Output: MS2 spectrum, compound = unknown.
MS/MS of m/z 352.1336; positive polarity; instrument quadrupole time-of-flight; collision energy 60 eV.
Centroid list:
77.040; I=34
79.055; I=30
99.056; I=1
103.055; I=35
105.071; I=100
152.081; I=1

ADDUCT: [M+H]+
NEUTRAL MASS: 351.1253
PRECURSOR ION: C16H22N3O4S+
DIAGNOSTIC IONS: 77.040 = phenyl
FORMULA: C16H21N3O4S
RDBE: 8
SMILES: CCc1nnc(C2CN(S(=O)(=O)CCc3ccccc3)CCO2)o1
